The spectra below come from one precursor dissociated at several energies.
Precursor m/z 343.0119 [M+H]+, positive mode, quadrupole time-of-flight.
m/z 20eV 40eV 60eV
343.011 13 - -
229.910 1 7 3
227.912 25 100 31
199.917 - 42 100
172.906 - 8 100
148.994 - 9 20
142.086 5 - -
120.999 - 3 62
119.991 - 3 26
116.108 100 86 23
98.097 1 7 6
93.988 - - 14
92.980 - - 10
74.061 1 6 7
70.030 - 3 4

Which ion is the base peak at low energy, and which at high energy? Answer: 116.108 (C6H14NO+) and 199.917 (C6H3BrNS+), respectively.
Proposed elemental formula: C13H15BrN2O2S. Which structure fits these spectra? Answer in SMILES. CCC1CN(C(=O)c2cc3cc(Br)sc3[nH]2)CCO1. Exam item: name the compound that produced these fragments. 4-{2-bromo-6H-thieno[2,3-b]pyrrole-5-carbonyl}-2-ethylmorpholine.
